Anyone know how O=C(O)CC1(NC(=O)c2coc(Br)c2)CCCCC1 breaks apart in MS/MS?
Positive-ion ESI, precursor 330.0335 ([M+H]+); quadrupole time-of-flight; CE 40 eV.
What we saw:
	67.055/9 = C5H7+
	79.054/31 = C6H7+
	81.070/81 = C6H9+
	82.028/35 = C4H4NO+
	93.070/8 = C7H9+
	95.086/93 = C7H11+
	98.098/7 = C6H12N+
	105.069/12 = C8H9+
	111.034/5 = C5H5NO2+
	118.949/17 = C3H4Br+
	123.081/100 = C8H11O+
	146.945/28 = C4H4BrO+
	161.955/13 = C4H5BrNO+
	172.924/80 = C5H2BrO2+
	189.950/76 = C5H5BrNO2+
